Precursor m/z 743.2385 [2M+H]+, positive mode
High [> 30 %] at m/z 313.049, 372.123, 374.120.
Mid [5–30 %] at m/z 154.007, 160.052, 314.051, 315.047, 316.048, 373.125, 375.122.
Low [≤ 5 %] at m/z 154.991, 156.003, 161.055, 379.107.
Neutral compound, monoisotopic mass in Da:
371.1149
Anyone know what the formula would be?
C18H18ClN5O2
Annotated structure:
O=C(Nc1ccc(C(=O)NCCC)c(Cl)c1)c1cnc2n[nH]c(C)c2c1
Instrument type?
Bruker timsTOF Pro 2
Collision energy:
stepped 20/40/60 eV
CCS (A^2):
270.4
